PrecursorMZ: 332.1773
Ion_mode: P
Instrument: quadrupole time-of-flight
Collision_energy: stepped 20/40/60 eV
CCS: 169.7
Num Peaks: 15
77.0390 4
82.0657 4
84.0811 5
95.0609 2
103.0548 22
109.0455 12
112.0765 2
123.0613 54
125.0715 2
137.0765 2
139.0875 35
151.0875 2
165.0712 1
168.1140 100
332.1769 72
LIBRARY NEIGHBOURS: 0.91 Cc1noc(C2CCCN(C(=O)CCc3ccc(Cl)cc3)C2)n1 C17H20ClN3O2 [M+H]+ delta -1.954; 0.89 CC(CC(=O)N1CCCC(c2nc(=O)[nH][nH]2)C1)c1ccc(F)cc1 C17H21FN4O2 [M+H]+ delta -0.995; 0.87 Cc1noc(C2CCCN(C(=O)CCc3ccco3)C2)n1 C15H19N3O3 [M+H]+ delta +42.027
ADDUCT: [M+H]+
FORMULA: C18H22FN3O2
DIAGNOSTIC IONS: 109.0455 = fluorobenzyl, 84.0811 = tetrahydropyridinium (piperidine type), 77.0390 = phenyl
SMILES: Cc1noc(C2CCCN(C(=O)CC(C)c3cccc(F)c3)C2)n1
NAME: 3-(3-fluorophenyl)-1-[3-(3-methyl-1,2,4-oxadiazol-5-yl)piperidin-1-yl]butan-1-one
